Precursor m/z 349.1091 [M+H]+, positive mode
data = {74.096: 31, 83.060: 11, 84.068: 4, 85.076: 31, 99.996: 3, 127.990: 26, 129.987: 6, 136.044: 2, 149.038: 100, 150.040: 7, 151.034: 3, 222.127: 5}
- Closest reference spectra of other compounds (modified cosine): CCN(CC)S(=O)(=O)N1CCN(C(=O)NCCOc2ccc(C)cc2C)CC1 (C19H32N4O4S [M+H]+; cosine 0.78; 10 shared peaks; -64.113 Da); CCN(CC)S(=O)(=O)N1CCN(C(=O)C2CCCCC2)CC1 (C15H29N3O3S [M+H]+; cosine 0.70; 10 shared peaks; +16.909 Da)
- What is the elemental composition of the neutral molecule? C13H21ClN4O3S
- Groups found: amide, sulfonamide, piperazine, aryl chloride
- SMILES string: CCN(CC)S(=O)(=O)N1CCN(C(=O)c2cc(Cl)c[nH]2)CC1
- Instrument: Bruker timsTOF Pro 2
- CE: 40 eV
- Collision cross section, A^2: 174.1
